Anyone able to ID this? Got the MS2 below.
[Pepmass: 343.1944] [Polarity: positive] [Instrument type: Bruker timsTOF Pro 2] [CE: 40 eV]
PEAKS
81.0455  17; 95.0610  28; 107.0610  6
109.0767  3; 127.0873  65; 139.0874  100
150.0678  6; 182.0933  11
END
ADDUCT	[M+H]+
FORMULA	C16H24F2N4O2
SMILES	COCCn1cc(CNC(=O)NC2CCC3(CC2)CC3(F)F)cn1
NAME	3-{1,1-difluorospiro[2.5]octan-6-yl}-1-{[1-(2-methoxyethyl)-1H-pyrazol-4-yl]methyl}urea
